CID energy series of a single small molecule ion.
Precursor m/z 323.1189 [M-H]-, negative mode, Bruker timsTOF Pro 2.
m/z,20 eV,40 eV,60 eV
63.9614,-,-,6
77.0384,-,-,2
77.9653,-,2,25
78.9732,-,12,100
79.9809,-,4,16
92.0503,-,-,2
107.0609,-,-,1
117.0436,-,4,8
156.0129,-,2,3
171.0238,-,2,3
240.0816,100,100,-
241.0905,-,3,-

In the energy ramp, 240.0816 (C10H14N3O2S-) starts as the base peak and 78.9732 (HNO2S-) ends as it.
Question: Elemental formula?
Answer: C14H20N4O3S
Question: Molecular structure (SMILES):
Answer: NS(=O)(=O)c1ccccc1N1CCN(C(=O)NC2CC2)CC1
